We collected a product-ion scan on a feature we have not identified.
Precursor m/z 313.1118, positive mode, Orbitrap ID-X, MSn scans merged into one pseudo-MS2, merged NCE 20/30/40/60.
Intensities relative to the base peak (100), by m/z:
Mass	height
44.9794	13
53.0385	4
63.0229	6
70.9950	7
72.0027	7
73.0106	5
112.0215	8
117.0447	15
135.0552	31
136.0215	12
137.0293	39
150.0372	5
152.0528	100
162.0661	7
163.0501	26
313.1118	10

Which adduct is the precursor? [M+H]+. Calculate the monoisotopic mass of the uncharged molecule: 312.1045. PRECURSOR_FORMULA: C16H17N4OS+. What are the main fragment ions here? 162.0661 C8H8N3O+; 152.0528 C8H10NS+; 150.0372 C8H8NS+; 137.0293 C7H7NS+; 136.0215 C7H6NS+; 117.0447 C7H5N2+; 112.0215 C5H6NS+; 53.0385 C4H5+. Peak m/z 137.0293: C7H7NS+. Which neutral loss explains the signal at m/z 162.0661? C8H9NS. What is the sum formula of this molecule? C16H16N4OS. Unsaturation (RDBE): 11. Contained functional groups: amide; pyridine; pyrrolidine; thiazole. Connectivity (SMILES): Cc1csc(C2CCCN2C(=O)c2ccc3cc[nH]c3n2)n1.
